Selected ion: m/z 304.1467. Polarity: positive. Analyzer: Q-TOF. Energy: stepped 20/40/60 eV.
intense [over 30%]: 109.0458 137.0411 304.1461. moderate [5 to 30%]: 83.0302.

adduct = [M+H]+
formula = C16H18FN3O2
smiles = Cc1noc(C2CCCN(C(=O)c3ccc(C)c(F)c3)C2)n1
